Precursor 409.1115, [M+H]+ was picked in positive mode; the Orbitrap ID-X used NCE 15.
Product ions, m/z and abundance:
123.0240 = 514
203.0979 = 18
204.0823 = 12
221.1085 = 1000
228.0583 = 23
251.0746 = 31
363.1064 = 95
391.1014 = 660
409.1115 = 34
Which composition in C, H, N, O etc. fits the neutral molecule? C20H19ClF2N2O3
Detected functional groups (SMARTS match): amide; alcohol; benzene ring; aryl fluoride; aryl chloride
Connectivity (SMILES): c1cc(F)ccc1C(=O)N1CCCN(C(=O)C(O)c2ccc(Cl)cc2F)CC1
